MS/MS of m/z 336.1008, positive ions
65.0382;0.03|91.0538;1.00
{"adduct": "[M+H]+", "neutral_mass": "335.0938", "formula": "C18H14ClN5", "fragments": "91.0538 C7H7+", "diagnostic_ions": "91.0538 = benzyl/tropylium", "smiles": "Clc1ccc(-n2ncc3c(NCc4ccccc4)ncnc32)cc1", "instrument": "Orbitrap ID-X", "collision_energy": "NCE 60%"}
